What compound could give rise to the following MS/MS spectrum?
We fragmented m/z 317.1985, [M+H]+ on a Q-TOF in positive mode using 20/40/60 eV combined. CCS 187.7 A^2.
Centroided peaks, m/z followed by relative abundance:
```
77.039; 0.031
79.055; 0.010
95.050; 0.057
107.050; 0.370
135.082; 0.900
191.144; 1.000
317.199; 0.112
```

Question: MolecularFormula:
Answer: C17H24N4O2
Question: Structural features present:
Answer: amide, benzene ring
Question: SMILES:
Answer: c1cc(C(C)(C)C(=O)NCc2nnc[nH]2)ccc1OCC(C)C
